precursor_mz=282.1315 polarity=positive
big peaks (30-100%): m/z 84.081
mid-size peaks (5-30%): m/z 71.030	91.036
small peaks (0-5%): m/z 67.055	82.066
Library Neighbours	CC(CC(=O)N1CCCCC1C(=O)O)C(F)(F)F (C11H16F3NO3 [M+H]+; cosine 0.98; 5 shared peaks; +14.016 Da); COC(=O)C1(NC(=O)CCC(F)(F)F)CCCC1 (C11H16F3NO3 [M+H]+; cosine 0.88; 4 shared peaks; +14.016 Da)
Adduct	[M+H]+
Formula	C12H18F3NO3
Fragments	91.036 C4H5F2+; 84.081 C5H10N+; 71.030 C4H4F+
Diagnostic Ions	84.081 = tetrahydropyridinium (piperidine type)
Name	2-[1-(4,4,4-trifluoro-3-methylbutanoyl)piperidin-2-yl]acetic acid
Smiles	C(F)(F)(F)C(C)CC(=O)N1CCCCC1CC(=O)O
Instrument	Bruker timsTOF Pro 2
Collision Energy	60 eV
Ccs	153.9
